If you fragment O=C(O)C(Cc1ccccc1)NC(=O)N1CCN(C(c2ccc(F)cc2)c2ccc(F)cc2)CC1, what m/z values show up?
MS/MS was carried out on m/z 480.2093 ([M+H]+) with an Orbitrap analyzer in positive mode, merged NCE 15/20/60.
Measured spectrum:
183.0607 <32>; 201.0515 <6>; 203.0668 <100>
